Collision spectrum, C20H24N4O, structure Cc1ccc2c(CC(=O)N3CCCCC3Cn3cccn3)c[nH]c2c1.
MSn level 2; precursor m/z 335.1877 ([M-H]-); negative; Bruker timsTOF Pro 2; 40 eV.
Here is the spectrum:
335.1870[100] [C20H23N4O-]
142.0658[61] [C10H8N-]
267.1484[55] [C17H19N2O-]
67.0307[43] [C3H3N2-]
144.0807[18] [C10H10N-]
171.0666[16]
96.0814[5] [C6H10N-]
168.0716[3]
